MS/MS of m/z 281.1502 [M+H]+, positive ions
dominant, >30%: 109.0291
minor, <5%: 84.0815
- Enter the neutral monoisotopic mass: 280.1423
- What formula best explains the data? C14H20N2O4
- What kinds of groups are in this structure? amide, carbamate, piperidine, furan
- Structure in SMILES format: CCOC(=O)N1CCC(NC(=O)c2ccoc2C)CC1
- Instrument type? Bruker timsTOF Pro 2
- Collision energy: 60 eV
- Collision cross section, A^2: 163.4
